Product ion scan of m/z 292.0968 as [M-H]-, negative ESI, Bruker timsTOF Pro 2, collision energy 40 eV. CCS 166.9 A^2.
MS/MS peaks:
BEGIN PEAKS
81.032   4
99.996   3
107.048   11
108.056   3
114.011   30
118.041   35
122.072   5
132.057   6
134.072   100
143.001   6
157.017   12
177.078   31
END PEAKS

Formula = C13H16ClN5O
Smiles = C1CCN(C(=O)c2cc(Cl)cn2C)C(c2nc[nH]n2)C1
